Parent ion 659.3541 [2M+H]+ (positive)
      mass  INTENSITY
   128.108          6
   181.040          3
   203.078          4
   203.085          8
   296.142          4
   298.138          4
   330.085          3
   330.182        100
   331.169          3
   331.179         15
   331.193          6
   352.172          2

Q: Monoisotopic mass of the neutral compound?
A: 329.1739
Q: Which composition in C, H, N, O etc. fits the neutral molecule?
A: C18H23N3O3
Q: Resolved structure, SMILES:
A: [nH]1c(=O)[nH]c2ccc(CCCC(=O)N3CC(C4CCOC4)C3)cc12
Q: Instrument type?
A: Bruker timsTOF Pro 2
Q: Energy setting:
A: 40 eV
Q: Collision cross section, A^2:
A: 239.3
